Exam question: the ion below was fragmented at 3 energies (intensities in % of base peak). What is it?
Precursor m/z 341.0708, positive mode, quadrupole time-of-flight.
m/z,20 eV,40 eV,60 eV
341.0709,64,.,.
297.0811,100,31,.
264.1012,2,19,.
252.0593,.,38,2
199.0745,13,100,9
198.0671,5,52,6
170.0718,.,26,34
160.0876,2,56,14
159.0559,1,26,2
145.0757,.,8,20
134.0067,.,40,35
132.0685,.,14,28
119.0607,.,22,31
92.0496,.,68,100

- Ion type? [M+H]+
- Write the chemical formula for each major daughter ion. 297.0811 C15H13N4OS+, 159.0559 C9H7N2O+, 145.0757 C9H9N2+, 132.0685 C8H8N2+, 119.0607 C7H7N2+
- Which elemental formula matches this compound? C16H12N4O3S
- SMILES: Cc1cccn2c(=O)cc(Cn3nc(-c4cccs4)oc3=O)nc12
